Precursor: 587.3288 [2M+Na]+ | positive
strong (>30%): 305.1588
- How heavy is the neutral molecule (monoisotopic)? 282.1692
- Elemental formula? C13H22N4O3
- Composition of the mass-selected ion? C26H44N8NaO6+
- MS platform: Bruker timsTOF Pro 2
- Energy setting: 20 eV
- Collision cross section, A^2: 236.5
